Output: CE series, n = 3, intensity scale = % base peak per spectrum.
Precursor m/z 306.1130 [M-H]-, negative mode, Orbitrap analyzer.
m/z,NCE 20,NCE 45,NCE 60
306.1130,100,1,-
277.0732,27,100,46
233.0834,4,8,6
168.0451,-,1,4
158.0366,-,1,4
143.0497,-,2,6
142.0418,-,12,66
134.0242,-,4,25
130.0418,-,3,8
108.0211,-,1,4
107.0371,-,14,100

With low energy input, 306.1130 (C19H16NO3-) is the prominent product ion; with high energy input, 107.0371 (C6H5NO-) is.
For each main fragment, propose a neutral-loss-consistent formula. 277.0732 C17H11NO3-; 142.0418 C10H6O-; 134.0242 C7H4NO2-; 107.0371 C6H5NO-
Formula: C19H17NO3
Give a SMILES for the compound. CCOc1ccc(NC(=O)c2cc3ccccc3cc2O)cc1
